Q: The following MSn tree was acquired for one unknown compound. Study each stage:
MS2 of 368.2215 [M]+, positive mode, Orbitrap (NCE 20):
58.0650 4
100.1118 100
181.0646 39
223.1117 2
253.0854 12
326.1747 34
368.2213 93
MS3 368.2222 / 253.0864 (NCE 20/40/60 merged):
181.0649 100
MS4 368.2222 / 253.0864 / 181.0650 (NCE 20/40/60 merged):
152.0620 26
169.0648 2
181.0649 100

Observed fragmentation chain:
C23H30NO3+, minus C7H17N gives C16H13O3+, minus C3H4O2 gives C13H9O+
Formula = C23H30NO3+
Class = Organoheterocyclic compounds > Benzopyrans > 1-benzopyrans
Smiles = CC(C)[N+](C)(CCOC(=O)C1c2ccccc2Oc2ccccc21)C(C)C
Name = propantheline
